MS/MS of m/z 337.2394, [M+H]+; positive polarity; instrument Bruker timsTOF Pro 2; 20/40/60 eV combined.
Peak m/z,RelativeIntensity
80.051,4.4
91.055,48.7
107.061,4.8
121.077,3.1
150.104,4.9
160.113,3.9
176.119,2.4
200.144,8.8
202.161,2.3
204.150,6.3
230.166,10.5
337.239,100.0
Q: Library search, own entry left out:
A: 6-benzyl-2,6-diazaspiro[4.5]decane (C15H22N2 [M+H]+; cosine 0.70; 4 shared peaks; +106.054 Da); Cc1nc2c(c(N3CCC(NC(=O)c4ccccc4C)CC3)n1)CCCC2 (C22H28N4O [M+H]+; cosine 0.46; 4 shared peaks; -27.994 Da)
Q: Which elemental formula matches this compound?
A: C21H28N4
Q: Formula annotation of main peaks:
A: 230.166 C14H20N3+; 204.150 C12H18N3+; 200.144 C14H18N+; 150.104 C8H12N3+; 91.055 C7H7+
Q: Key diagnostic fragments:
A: 91.055 = benzyl/tropylium
Q: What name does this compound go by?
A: 4-[(1-benzyl-decahydro-1,6-naphthyridin-6-yl)methyl]pyridin-2-amine
Q: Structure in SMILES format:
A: C(c1ccccc1)N1CCCC2CN(Cc3ccnc(N)c3)CCC21
